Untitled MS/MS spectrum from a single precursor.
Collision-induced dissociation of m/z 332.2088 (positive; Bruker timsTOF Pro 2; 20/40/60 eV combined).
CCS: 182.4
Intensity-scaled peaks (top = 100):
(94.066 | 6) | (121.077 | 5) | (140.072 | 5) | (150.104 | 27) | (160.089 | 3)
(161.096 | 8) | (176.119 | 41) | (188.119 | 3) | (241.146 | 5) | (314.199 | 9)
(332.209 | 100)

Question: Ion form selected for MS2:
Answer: [M+H-H2O]+
Question: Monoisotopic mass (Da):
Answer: 349.2114
Question: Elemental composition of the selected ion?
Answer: C17H26N5O2+
Question: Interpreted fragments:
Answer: 176.119 C10H14N3+; 150.104 C8H12N3+; 140.072 C7H10NO2+; 121.077 C7H9N2+; 94.066 C6H8N+
Question: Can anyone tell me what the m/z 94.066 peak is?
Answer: C6H8N+
Question: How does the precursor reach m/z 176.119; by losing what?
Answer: C7H12N2O2
Question: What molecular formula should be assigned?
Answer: C17H27N5O3
Question: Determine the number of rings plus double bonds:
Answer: 7
Question: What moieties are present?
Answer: amide, lactam, methoxy, piperazine, pyrazole
Question: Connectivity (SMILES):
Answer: C1CN(C(=O)CN2CCCCC(OC)C2=O)CCN1c1cnn(C)c1
